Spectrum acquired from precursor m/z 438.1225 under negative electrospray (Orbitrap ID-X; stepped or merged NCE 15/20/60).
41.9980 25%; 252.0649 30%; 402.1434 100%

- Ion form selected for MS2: [M+Cl]-
- Which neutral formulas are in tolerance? C23H21N3O4 (-0.3 ppm), C16H18F5N7 (-3.2 ppm), C16H23F6N3S (+3.5 ppm), C22H24F2NO2P (+4.5 ppm), C14H29NO10S (+4.7 ppm); 64 CHNOPSFCl formulas within 5 ppm
- Molecular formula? C23H21N3O4
- Mass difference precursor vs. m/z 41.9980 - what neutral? C22H21ClN2O3
- Suggested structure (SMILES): O=C(Nc1ccc2c(c1)OCCO2)C(Cc1ccccc1)NC(=O)c1cccnc1
